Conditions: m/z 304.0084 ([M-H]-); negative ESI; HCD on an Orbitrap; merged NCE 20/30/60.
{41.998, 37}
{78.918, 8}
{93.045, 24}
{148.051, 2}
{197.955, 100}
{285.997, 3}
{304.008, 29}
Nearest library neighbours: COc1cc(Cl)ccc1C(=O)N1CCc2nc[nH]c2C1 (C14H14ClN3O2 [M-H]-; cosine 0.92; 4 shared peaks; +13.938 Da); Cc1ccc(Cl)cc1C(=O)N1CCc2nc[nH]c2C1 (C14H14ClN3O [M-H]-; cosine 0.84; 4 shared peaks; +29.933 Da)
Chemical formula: C13H12BrN3O
Major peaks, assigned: 285.997 C13H9BrN3-, 197.955 C7H5BrNO-, 93.045 C5H5N2-, 78.918 Br-, 41.998 CNO-
What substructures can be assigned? amide, benzene ring, imidazole, aryl bromide
Which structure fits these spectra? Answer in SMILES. Brc1ccc(C(=O)N2CCc3nc[nH]c3C2)cc1
